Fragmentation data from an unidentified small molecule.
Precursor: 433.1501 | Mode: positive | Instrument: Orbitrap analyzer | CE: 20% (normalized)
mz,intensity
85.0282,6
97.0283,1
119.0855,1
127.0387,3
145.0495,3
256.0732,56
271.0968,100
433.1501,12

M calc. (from [M+H]+): 433.1501 - 1.0073 = 432.1428 Da
Of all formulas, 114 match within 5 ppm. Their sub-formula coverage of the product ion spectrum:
C23H28O4S2 -0.2 ppm, 100%
C13H18F2N10O5 -0.3 ppm, 100%
C23H20N4O5 -1.3 ppm, 100%
C22H24O9 +1.8 ppm, 100%
Coverage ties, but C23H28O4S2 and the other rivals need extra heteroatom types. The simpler C22H24O9 is right (+1.8 ppm; RDBE 11).
Top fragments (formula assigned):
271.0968 C16H15O4+, loss of an anhydrohexose (C6H10O5)
256.0732 C15H12O4+, loss of C7H13O5
145.0495 C6H9O4+, loss of C16H16O5
85.0282 C4H5O2+, loss of C18H20O7
Fragments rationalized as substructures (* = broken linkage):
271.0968 *C1c2cc(C)cc(O)c2C(=O)c2c1ccc(O)c2OC
256.0732 *c1cc(C)cc(O)c1C(=O)c1c(*)ccc(O)c1OC
We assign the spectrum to Homonataloin B, formula C22H24O9, SMILES OC1C(CO)OC(C2c3cc(C)cc(O)c3C(=O)c3c2ccc(O)c3OC)C(O)C1O.
Reported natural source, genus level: Aloe
